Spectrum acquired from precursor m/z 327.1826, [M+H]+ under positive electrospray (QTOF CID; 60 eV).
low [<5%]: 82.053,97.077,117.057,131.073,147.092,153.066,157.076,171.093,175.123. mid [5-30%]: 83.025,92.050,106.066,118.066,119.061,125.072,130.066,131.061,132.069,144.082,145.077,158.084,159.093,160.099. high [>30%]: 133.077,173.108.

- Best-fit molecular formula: C18H22N4O2
- Notes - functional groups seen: amide, aniline nitrogen, benzene ring
- Suggested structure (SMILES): Cc1noc(CCCC(=O)N2CCN(C3CC3)c3ccccc32)n1
